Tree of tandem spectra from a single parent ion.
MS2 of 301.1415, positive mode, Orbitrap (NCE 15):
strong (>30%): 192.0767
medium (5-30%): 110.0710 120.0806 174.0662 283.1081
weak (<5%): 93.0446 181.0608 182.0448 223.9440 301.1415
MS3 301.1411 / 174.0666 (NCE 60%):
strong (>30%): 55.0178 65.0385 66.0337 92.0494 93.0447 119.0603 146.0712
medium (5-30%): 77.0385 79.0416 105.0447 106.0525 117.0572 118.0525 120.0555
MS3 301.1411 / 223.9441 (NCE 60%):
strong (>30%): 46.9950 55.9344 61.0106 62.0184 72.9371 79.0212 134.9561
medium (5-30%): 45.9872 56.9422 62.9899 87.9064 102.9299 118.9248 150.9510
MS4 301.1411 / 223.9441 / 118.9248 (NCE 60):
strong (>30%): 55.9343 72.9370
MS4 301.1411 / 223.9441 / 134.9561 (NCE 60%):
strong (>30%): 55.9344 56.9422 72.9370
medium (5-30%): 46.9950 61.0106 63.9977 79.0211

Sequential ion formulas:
C14H17N6O2+, minus C5H9N3O gives C9H8N3O+
- Precursor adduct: [M+H]+
- Neutral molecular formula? C14H16N6O2
- What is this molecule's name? N'1,N'4-bis(1H-pyrrol-2-ylmethylene)succinohydrazide
- Suggested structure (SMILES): O=C(CCC(=O)NN=Cc1ccc[nH]1)NN=Cc1ccc[nH]1
